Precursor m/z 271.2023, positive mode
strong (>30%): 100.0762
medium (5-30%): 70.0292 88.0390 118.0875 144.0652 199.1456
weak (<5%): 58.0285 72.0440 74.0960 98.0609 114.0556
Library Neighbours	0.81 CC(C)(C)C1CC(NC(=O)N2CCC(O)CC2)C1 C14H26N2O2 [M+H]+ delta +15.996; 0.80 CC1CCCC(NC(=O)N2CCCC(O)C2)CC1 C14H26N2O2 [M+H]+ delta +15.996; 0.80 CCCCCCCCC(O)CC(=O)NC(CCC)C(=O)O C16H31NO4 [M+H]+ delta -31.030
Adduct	[M+H]+
Candidate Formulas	C14H26N2O3 (+2.5 ppm), C12H23FN6 (-6.7 ppm), C14H26F4 (-7.6 ppm); 4 CHNOPSFCl formulas within 10 ppm
Formula	C14H26N2O3
Fragments	199.1456 C10H19N2O2+, 144.0652 C6H10NO3+, 118.0875 C5H12NO2+, 114.0556 C5H8NO2+, 100.0762 C5H10NO+, 88.0390 C3H6NO2+, 72.0440 C3H6NO+, 70.0292 C3H4NO+
Smiles	CC(C)N(C)C(=O)N1CCOC(COCC2CC2)C1
Instrument	Bruker timsTOF Pro 2
Collision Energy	40 eV
Ccs	161.9
